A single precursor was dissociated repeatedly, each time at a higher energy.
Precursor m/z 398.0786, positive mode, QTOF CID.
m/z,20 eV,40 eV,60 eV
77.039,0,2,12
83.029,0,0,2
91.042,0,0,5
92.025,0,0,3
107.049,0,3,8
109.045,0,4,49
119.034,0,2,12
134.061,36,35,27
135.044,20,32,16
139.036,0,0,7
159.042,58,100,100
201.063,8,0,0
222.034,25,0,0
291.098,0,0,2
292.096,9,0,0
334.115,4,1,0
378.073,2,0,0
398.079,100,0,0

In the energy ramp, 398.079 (C17H15F3N3O3S+) starts as the base peak and 159.042 (C8H6F3+) ends as it.
Adduct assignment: [M+H]+
Annotate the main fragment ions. 159.042 C8H6F3+; 109.045 C7H6F+; 77.039 C6H5+
Neutral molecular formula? C17H14F3N3O3S
Give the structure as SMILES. COc1ccc(-c2nc(S(=O)(=O)Cc3ccc(C(F)(F)F)cc3)n[nH]2)cc1
What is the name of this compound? 5-(4-methoxyphenyl)-3-{[4-(trifluoromethyl)phenyl]methanesulfonyl}-1H-1,2,4-triazole
